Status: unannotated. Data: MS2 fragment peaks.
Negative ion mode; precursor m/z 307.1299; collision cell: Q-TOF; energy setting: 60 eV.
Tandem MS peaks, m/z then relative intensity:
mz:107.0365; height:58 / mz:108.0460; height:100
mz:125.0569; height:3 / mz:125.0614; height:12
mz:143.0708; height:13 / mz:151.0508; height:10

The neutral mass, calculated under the [M-H]- assumption, is 307.1299 + 1.0073 = 308.1372 Da.
Accurate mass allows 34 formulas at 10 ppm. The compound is C15H20N2O5 (-0.1 ppm, 7 rings plus double bonds).
Main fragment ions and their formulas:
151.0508 C7H7N2O2-, loss of C8H12O3
143.0708 C7H11O3-, loss of C8H8N2O2
125.0614 C7H9O2-, loss of C8H10N2O3
108.0460 C6H6NO-, loss of C9H13NO4
The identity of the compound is Cn1cc(C(=O)NCC(C(=O)O)C2CCOCC2)ccc1=O, formula C15H20N2O5.
